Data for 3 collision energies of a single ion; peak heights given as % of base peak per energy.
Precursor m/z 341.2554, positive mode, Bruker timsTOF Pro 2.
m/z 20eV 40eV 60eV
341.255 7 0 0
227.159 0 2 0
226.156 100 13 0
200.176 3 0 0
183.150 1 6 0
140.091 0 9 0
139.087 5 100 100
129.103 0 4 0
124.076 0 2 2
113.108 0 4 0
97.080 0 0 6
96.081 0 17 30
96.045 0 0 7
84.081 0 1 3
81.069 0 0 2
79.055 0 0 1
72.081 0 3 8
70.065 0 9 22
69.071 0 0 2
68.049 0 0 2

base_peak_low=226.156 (C11H20N3O2+); base_peak_high=139.087 (C7H11N2O+)
1. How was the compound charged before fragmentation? [M+H]+
2. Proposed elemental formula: C17H32N4O3
3. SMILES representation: CCCNC(=O)CN1CCC(NC(=O)NC2CCOC(C)C2)CC1
